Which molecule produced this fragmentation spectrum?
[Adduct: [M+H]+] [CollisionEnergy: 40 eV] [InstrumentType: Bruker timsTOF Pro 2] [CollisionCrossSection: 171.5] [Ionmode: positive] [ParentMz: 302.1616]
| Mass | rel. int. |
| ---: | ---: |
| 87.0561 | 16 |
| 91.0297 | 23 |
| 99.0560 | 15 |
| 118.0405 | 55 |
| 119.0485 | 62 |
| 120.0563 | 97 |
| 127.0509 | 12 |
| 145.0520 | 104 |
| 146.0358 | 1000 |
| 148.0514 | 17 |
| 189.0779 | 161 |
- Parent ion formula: C15H20N5O2+
- Give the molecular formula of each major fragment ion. 189.0779 C9H9N4O+, 146.0358 C7H4N3O+, 145.0520 C7H5N4+, 120.0563 C6H6N3+, 118.0405 C6H4N3+
- Note: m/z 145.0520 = C7H5N4+
- Chemical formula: C15H19N5O2
- RDBE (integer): 9
- Structure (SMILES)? CC(C)CC1C(=O)NCCN1C(=O)c1cnc2cccnn12
- Record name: 4-{imidazo[1,2-b]pyridazine-3-carbonyl}-3-(2-methylpropyl)piperazin-2-one
